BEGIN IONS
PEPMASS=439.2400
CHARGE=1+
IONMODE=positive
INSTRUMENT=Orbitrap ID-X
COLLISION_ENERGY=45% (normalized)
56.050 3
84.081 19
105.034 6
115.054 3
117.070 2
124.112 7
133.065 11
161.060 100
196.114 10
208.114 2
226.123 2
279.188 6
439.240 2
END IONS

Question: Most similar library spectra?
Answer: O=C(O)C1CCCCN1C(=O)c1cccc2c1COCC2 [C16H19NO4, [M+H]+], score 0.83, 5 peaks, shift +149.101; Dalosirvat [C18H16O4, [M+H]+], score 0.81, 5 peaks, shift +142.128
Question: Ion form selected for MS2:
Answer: [M+H]+
Question: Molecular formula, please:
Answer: C26H31FN2O3
Question: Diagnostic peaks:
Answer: 105.034 = benzoyl; 84.081 = tetrahydropyridinium (piperidine type)
Question: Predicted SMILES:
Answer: O=C(CCC(=O)N1CCC(N2CCC(Oc3ccccc3F)CC2)CC1)c1ccccc1
